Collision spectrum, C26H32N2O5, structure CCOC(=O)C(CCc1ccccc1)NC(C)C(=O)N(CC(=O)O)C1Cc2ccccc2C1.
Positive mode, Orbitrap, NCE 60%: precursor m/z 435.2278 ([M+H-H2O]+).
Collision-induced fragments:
56.0494  3 <C3H6N+>
91.0540  35 <C7H7+>
115.0541  6 <C9H7+>
117.0697  100 <C9H9+>
129.0659  6 <C5H9N2O2+>
